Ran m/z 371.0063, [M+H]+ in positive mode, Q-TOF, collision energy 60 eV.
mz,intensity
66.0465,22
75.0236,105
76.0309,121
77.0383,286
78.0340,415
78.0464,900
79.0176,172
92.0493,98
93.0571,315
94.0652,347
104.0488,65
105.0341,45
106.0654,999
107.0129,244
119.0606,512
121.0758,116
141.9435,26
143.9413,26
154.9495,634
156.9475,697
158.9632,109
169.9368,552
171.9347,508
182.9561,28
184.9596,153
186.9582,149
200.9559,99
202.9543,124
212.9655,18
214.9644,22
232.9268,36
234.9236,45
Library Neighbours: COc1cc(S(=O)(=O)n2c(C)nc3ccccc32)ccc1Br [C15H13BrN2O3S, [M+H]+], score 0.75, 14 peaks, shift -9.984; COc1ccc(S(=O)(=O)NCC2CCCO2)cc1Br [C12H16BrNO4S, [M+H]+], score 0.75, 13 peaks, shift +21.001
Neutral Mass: 369.9987
Formula: C14H15BrN2O3S
Precursor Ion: C14H16BrN2O3S+
Diagnostic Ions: 77.0383 = phenyl
Smiles: COc1ccc(S(=O)(=O)NCCc2ccccn2)cc1Br
